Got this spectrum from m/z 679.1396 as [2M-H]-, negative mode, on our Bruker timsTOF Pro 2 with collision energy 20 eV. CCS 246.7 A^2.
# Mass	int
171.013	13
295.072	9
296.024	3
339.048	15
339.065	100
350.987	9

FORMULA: C14H16N2O6S
GROUPS: carboxylic acid; methoxy; sulfonamide; benzene ring
SMILES: CCc1noc(C)c1NS(=O)(=O)c1ccc(OC)c(C(=O)O)c1
NAME: 5-[(3-ethyl-5-methyl-1,2-oxazol-4-yl)sulfamoyl]-2-methoxybenzoic acid
